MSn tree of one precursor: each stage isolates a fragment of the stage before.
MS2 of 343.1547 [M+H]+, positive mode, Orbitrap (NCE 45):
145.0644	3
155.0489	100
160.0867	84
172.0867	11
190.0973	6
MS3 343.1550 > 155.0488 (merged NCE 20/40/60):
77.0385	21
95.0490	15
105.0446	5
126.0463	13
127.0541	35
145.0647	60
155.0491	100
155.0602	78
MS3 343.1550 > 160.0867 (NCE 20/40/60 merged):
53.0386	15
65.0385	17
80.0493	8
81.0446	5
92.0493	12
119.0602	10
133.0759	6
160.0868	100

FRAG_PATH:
C21H19N4O+ -(C10H12N4)-> C11H7O+
C21H19N4O+ -(C12H9NO)-> C9H10N3+
Formula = C21H18N4O
Smiles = Cc1cc2ncc3c(n2n1)CCN(C(=O)c1cccc2ccccc12)C3
